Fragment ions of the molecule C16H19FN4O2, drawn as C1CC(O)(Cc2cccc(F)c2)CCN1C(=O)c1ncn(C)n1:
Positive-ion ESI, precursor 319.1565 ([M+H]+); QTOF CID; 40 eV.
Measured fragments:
**STRONG, >30%** 110.0355
**MEDIUM, 5-30%** 109.0452; 139.0619; 147.0609
**WEAK, <5%** 127.0604; 133.0452; 160.0687; 175.0925
Ion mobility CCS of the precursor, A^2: 175.2
